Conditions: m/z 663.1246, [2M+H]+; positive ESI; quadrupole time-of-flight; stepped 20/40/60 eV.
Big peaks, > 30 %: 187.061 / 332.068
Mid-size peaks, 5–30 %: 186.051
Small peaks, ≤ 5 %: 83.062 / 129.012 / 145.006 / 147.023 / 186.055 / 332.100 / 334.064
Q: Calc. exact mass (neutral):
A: 331.0602
Q: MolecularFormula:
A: C13H12F3N3O2S
Q: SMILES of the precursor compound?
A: Cn1cnc(S(=O)(=O)N2CCc3c2cccc3C(F)(F)F)c1
